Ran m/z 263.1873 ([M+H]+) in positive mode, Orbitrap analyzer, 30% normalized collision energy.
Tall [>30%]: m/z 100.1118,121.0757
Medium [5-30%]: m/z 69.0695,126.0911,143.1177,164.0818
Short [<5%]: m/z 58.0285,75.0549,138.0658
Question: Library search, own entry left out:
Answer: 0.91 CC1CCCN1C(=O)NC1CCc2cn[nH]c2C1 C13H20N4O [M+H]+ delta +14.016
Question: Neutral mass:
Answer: 262.1794
Question: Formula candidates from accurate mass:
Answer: C14H22N4O (+2.5 ppm), C12H27N2O2P (-3.8 ppm), C13H27ClN2O (-4.5 ppm); 5 CHNOPSFCl formulas within 5 ppm
Question: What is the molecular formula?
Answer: C14H22N4O
Question: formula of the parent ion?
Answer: C14H23N4O+
Question: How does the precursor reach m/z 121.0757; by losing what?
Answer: C7H14N2O
Question: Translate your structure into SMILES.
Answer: C1CCC(N(C)C(=O)NC2CCc3cn[nH]c3C2)C1
